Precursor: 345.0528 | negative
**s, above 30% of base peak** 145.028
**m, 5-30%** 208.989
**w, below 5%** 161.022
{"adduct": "[M-H]-", "formula": "C14H13F3N2O3S", "precursor_ion": "C14H12F3N2O3S-", "smiles": "c1(C2CC2)onc(C)c1NS(=O)(=O)c1cccc(C(F)(F)F)c1", "instrument": "Bruker timsTOF Pro 2", "collision_energy": "40 eV", "ccs": "167.1"}
